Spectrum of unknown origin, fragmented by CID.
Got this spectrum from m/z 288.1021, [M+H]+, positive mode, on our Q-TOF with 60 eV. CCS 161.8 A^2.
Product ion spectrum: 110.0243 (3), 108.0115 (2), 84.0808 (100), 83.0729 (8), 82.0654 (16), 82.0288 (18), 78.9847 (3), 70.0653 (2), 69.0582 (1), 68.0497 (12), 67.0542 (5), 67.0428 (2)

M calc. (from [M+H]+): 288.1021 - 1.0073 = 287.0948 Da
formula_candidates=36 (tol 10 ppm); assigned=C11H17N3O4S; error=+2.9 ppm; rdbe=5
Peak-by-peak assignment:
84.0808 C5H10N+, loss of C6H8N2O4S; tetrahydropyridinium (piperidine type)
83.0729 C5H9N+, loss of C6H9N2O4S
82.0654 C5H8N+, loss of C6H10N2O4S
82.0288 C4H4NO+, loss of C7H14N2O3S
68.0497 C4H6N+, loss of C7H12N2O4S
Rough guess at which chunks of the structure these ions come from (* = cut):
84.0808 *C1CCCN(*)C1
83.0729 *C1CCCN(*)C1
82.0654 *C1CCCN(*)C1
82.0288 *c1cc(C)no1
Verdict: Cc1cc(C(=O)NC2CCCN(S(C)(=O)=O)C2)on1 (formula C11H17N3O4S).
